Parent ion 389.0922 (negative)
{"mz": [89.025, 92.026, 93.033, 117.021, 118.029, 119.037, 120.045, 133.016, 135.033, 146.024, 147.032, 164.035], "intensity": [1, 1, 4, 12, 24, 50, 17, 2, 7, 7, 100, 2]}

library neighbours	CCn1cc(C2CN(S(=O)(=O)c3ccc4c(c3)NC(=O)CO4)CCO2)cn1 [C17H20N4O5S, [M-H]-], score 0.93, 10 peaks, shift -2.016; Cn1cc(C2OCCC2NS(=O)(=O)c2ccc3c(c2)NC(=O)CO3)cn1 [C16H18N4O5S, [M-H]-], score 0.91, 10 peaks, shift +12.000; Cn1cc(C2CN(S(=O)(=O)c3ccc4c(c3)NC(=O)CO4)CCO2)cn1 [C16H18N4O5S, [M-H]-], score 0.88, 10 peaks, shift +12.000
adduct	[M-H]-
neutral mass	390.0998
formula	C17H18N4O5S
fragments	120.045 C7H6NO-; 118.029 C7H4NO-; 93.033 C6H5O-
smiles	CCn1cnc2c(c1=O)CCN(S(=O)(=O)c1ccc3c(c1)NC(=O)CO3)C2
name	6-({3-ethyl-4-oxo-3H,4H,5H,6H,7H,8H-pyrido[3,4-d]pyrimidin-7-yl}sulfonyl)-3,4-dihydro-2H-1,4-benzoxazin-3-one
instrument	Bruker timsTOF Pro 2
collision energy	60 eV
ccs	176.6
